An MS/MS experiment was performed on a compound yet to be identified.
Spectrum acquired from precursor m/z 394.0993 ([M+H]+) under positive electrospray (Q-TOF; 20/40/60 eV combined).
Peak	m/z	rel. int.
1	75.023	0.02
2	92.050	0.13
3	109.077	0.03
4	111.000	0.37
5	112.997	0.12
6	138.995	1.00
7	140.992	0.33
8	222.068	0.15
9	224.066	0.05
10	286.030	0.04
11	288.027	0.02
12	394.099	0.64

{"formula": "C18H20ClN3O3S", "smiles": "O=C(c1cccc(Cl)c1)N1CCCC(S(=O)(=O)NCc2cccnc2)C1"}
